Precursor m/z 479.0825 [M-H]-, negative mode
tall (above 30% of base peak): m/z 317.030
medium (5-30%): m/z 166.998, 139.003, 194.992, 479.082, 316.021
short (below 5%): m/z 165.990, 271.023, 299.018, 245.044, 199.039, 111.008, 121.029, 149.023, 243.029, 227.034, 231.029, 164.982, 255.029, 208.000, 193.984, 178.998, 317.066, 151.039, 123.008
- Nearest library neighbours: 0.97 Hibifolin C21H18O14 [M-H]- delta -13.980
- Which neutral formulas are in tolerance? C26H14ClFN6O (-0.8 ppm), C27H17F4O2P (-0.9 ppm), C21H20O13 (-1.3 ppm), C16H14F2N10O4S (+2.0 ppm), C19H19F3O11 (+3.8 ppm); 244 CHNOPSFCl formulas within 5 ppm
- Molecular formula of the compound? C21H20O13
- Which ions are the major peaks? 317.030 C15H9O8-; 316.021 C15H8O8-; 271.023 C14H7O6-
- Likely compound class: Phenylpropanoids and polyketides / Flavonoids
- Assign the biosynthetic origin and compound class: Shikimates and Phenylpropanoids / Flavonoids
- Please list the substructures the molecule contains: phenol; alcohol; glycoside; benzene ring
- Elucidated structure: O=c1c(O)c(-c2ccc(O)c(O)c2)oc2c(OC3OC(CO)C(O)C(O)C3O)c(O)cc(O)c12
- Give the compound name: Gossypin
- Natural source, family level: Crassulaceae
- MS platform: Orbitrap ID-X
- Collision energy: NCE 20/30/60 merged
